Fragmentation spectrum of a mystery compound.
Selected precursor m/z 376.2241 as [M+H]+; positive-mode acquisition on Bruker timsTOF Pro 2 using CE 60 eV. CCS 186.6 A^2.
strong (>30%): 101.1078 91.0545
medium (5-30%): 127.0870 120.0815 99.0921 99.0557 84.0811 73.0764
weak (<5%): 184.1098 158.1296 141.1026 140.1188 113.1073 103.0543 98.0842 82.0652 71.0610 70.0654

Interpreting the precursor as [M+H]+ gives M = 376.2241 - 1.0073, i.e. 375.2168 Da.
Formula: C20H29N3O4, +2.7 ppm, RDBE 8 (one of 40 candidates at 10 ppm).
Candidate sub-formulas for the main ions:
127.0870 C6H11N2O+, loss of C14H19NO3
101.1078 C5H13N2+, loss of C15H17NO4
99.0921 C5H11N2+, loss of C15H19NO4
99.0557 C4H7N2O+, loss of C16H23NO3
91.0545 C7H7+, loss of C13H23N3O4; benzyl/tropylium
These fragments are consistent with 2-methylpropyl 4-[2-(2-phenylacetamido)acetyl]-1,4-diazepane-1-carboxylate, C20H29N3O4 (CC(C)COC(=O)N1CCCN(C(=O)CNC(=O)Cc2ccccc2)CC1).
